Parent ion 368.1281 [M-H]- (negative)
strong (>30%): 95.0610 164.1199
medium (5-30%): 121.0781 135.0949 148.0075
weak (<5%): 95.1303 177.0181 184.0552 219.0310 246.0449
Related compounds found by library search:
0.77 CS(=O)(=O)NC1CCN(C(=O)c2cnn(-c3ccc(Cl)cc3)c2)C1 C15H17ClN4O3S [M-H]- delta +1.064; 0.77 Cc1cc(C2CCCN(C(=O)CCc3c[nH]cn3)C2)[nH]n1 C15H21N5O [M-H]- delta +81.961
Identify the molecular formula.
C19H20ClN5O
Elemental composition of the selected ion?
C19H19ClN5O-
Which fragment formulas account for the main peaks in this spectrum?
246.0449 C12H9ClN3O-, 164.1199 C9H14N3-, 95.0610 C5H7N2-
Elucidated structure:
Cc1cc(C2CCCN(C(=O)c3c[nH]nc3-c3cccc(Cl)c3)C2)[nH]n1
Title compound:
1-[3-(3-chlorophenyl)-1H-pyrazole-4-carbonyl]-3-(3-methyl-1H-pyrazol-5-yl)piperidine
Which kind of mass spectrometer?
Bruker timsTOF Pro 2
Which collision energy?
60 eV
CCS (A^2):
213.2
